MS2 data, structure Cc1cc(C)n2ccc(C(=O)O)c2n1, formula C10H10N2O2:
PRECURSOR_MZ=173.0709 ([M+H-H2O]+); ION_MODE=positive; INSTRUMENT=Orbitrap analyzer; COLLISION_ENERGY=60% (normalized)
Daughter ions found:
MZ: 51.023,63.023,64.018,65.038,77.038,78.033,90.033,91.054,95.049,104.049,105.044,106.052,116.049,117.044,117.057,118.065,130.052,143.060,145.076,173.071
norm. int.: 177,210,245,227,354,148,379,615,539,261,999,136,178,250,352,232,147,127,160,147
